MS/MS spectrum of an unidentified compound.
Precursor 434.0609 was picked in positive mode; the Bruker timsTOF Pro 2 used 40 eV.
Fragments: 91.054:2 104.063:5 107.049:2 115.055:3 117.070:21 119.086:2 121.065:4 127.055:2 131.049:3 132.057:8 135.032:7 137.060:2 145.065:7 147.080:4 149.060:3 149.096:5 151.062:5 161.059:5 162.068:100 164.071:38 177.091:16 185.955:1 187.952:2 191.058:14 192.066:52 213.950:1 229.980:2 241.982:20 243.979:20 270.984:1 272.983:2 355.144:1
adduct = [M+H]+
formula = C20H20BrNO5
smiles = C=CCc1ccc(OCC(=O)Nc2cc3c(cc2Br)OCCO3)c(OC)c1
